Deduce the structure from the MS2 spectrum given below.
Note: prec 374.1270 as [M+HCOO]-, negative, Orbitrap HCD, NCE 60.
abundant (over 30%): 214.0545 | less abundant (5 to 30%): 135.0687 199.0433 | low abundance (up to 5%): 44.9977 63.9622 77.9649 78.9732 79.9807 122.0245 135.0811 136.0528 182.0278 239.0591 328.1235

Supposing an [M+HCOO]- ion, M works out to 374.1270 - 44.9982 = 329.1288 Da.
Got 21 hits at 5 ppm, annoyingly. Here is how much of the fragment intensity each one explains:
C16H24FNOS2 +1.4 ppm, 95%
C15H23NO5S -2.7 ppm, 100%
C13H17F2N5O3 -3.5 ppm, 95%
The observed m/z 79.9807 matches H2NO2S-, which is contained in C15H23NO5S and absent from C13H17F2N5O3.
The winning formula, C15H23NO5S, shows a -2.7 ppm deviation and RDBE 5.
Fragment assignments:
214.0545 C9H12NO3S-, loss of C7H12O4
199.0433 C9H11O3S-, loss of C7H13NO4
Portions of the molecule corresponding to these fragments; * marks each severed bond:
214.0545 *NS(=O)(=O)c1cc(C)c(C)cc1OC
199.0433 *S(=O)(=O)c1cc(C)c(C)cc1OC
Formula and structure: C15H23NO5S; COc1cc(C)c(C)cc1S(=O)(=O)NCC1(O)CCOCC1
